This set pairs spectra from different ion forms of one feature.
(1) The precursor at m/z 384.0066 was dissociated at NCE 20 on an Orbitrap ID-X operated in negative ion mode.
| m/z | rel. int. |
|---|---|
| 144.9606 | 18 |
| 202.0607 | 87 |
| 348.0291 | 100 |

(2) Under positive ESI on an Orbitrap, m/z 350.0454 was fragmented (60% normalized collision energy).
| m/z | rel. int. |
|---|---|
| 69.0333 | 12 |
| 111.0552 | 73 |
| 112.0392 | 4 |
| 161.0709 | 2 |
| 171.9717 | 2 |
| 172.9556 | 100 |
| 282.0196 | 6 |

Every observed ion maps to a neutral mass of 349.0372 from 384.0066 as [M+Cl]-; 349.0381 from 350.0454 as [M+H]+.
formula	C16H13Cl2N3O2
fragments	from the [M+H]+ precursor, 282.0196 C12H10Cl2N3O+, 172.9556 C7H3Cl2O+, 69.0333 C4H5O+
smiles	C(=O)(Nc1ccnc(NC(=O)C2CC2)c1)c1c(Cl)cccc1Cl
